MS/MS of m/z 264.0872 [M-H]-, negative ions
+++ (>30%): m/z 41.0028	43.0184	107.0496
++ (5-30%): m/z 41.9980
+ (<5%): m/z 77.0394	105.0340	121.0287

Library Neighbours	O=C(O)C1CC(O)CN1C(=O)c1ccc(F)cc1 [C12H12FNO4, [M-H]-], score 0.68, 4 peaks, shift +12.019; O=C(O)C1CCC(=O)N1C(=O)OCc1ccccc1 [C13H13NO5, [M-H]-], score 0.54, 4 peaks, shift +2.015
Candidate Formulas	C11H17F2NO2S (-1.2 ppm), C7H16N5O4P (+1.8 ppm), C13H15NO5 (-2.1 ppm), C14H16FNOS (+3.1 ppm); 7 CHNOPSFCl formulas within 5 ppm
Formula	C13H15NO5
Fragments	107.0496 C7H7O-; 105.0340 C7H5O-; 43.0184 C2H3O-; 41.9980 CNO-; 41.0028 C2HO-
Diagnostic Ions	41.9980 = cyanate
Rdbe	7
Smiles	O=C(O)C1CN(C(=O)OCc2ccccc2)CCO1
Instrument	Orbitrap ID-X
Collision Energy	60% (normalized)
